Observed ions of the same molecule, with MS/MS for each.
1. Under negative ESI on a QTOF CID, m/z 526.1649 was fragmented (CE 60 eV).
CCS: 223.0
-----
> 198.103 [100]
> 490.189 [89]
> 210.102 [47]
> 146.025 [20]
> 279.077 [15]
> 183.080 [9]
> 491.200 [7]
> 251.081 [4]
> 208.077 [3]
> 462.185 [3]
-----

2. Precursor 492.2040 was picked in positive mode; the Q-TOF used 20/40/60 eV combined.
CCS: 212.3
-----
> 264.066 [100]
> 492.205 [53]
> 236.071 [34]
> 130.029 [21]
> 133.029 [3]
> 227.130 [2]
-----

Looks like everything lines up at 491.1955 from 526.1649 as [M+Cl]-; 491.1967 from 492.2040 as [M+H]+ neutral.
FORMULA: C29H25N5O3
FRAGMENTS: from the [M+Cl]- precursor, 491.200 C29H25N5O3-, 490.189 C29H24N5O3-, 279.077 C16H11N2O3-, 198.103 C12H12N3-, 146.025 C8H4NO2-
SMILES: O=C(c1cccc(CN2C(=O)c3ccccc3C2=O)c1)N1CCC(c2nc(-c3ccccc3)n[nH]2)CC1
